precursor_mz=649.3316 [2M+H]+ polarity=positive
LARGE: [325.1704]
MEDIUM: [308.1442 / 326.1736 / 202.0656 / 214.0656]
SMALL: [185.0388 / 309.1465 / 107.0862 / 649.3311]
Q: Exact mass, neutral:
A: 324.1620
Q: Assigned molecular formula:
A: C15H24N4O2S
Q: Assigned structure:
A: NCC12CCC(CC1)CN2S(=O)(=O)c1cn2c(n1)CCCC2
Q: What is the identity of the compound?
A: 1-(2-{5H,6H,7H,8H-imidazo[1,2-a]pyridine-2-sulfonyl}-2-azabicyclo[2.2.2]octan-1-yl)methanamine
Q: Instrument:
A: Bruker timsTOF Pro 2
Q: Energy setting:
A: stepped 20/40/60 eV
Q: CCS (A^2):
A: 248.7
